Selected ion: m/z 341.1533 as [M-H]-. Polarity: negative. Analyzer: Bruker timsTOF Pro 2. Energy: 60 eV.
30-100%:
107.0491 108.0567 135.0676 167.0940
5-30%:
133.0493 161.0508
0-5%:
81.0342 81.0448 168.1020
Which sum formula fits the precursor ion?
C17H18FN6O-
Formula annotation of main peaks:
167.0940 C7H11N4O-; 161.0508 C9H6FN2-; 135.0676 C6H7N4-; 133.0493 C6H5N4-; 108.0567 C5H6N3-
Product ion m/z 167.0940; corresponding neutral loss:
C10H7FN2
Neutral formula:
C17H19FN6O
Calculate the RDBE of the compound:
11
Give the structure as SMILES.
COC1CN(Cc2c[nH]nc2-c2ccc(F)cc2)CC1c1c[nH]nn1
